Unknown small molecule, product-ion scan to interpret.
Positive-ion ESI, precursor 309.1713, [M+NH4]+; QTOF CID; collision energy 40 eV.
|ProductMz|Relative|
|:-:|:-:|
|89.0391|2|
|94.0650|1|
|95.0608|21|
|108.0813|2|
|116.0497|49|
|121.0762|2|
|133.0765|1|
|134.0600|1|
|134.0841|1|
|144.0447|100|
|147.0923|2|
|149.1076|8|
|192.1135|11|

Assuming [M+NH4]+, what neutral mass results? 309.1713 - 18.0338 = 291.1375 Da.
Accurate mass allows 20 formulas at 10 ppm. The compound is C15H18FN3O2 (-2.9 ppm, 8 rings plus double bonds).
Fragment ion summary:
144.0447 C9H6NO+, loss of C6H16FN3O
116.0497 C8H6N+, loss of C7H16FN3O2
95.0608 C5H7N2+, loss of C10H15FN2O2
Parts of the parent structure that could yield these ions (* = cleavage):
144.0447 *c1ccc(-c2ncco2)cc1*
What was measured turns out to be NC(=O)CN(Cc1ccc(-c2ncco2)cc1F)C(C)C, i.e. C15H18FN3O2.
